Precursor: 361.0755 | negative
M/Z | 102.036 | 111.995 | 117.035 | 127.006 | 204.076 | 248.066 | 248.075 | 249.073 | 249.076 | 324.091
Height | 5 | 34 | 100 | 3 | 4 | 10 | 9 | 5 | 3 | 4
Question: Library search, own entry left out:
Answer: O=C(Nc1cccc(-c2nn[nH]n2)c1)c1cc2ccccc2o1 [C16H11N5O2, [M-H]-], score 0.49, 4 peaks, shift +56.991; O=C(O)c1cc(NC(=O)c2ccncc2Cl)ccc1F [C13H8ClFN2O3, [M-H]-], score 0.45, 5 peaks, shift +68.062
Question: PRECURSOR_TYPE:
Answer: [M-H]-
Question: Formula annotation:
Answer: C21H15ClN2O2
Question: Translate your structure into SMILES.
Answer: O=C(NC(c1ccccc1)c1cc2ccccc2o1)c1ccncc1Cl
Question: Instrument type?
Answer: Bruker timsTOF Pro 2
Question: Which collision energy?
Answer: 40 eV
Question: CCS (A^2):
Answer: 190.0
